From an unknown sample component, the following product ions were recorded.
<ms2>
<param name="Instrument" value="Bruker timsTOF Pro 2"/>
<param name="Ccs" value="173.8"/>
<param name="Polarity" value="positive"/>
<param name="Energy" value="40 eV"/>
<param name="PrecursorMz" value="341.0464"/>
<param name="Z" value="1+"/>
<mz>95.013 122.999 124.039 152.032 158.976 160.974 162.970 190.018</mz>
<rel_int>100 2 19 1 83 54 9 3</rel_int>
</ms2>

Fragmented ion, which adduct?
[M+H]+
Deduce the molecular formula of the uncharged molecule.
C15H14Cl2N2O3
Candidate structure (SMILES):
CN(Cc1ccc(Cl)cc1Cl)C(=O)CNC(=O)c1ccco1
